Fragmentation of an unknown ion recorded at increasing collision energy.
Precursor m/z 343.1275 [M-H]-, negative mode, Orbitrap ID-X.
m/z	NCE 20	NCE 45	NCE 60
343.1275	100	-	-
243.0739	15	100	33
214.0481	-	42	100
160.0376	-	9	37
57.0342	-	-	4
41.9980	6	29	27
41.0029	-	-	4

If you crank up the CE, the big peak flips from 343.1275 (C16H18F3N2O3-) to 214.0481 (C10H7F3NO-).
Deduce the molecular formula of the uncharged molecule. C16H19F3N2O3. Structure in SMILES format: CC(C)(C)OC(=O)N1CC(C(=O)Nc2cccc(C(F)(F)F)c2)C1.
